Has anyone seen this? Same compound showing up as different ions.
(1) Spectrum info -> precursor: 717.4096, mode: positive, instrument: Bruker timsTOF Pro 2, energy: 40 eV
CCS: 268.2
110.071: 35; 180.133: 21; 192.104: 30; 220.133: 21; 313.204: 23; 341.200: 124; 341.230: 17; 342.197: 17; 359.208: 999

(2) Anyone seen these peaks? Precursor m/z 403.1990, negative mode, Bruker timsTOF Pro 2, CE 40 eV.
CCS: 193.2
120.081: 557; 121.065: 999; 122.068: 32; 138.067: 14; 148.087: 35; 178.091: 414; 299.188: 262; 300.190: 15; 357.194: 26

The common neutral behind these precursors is 358.2012 from 717.4096 as [2M+H]+, 358.2008 from 403.1990 as [M+HCOO]-.
1. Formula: C19H26N4O3
2. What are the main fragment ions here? from the [2M+H]+ precursor, 359.208 C19H27N4O3+, 192.104 C11H14NO2+, 110.071 C5H8N3+
3. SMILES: Cc1cccc(C)c1OCC(=O)NCC1CC(c2nncn2C)CC1O
